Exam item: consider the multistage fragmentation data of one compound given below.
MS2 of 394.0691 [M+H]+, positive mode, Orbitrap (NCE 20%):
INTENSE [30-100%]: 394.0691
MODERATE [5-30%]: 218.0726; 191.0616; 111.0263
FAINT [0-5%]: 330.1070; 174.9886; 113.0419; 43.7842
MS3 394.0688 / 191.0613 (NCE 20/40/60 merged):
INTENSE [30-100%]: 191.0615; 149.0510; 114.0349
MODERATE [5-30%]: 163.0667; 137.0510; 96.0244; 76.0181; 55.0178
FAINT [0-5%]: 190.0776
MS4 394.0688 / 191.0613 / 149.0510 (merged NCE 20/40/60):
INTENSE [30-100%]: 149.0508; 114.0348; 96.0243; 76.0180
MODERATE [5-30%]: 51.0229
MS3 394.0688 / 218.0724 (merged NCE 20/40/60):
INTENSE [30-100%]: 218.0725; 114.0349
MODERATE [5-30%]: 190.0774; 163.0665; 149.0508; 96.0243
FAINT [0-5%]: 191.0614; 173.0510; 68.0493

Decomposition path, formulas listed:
C17H17FN3O3S2+, minus C7H9NO2S2 gives C10H8FN2O+, minus C2H2O gives C8H6FN2+
C17H17FN3O3S2+, minus C6H8O2S2 gives C11H9FN3O+
Q: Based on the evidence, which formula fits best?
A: C17H16FN3O3S2
Q: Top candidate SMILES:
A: CCc1ccc(S(=O)(=O)N2CCc3nc4ccc(F)cn4c(=O)c3C2)s1
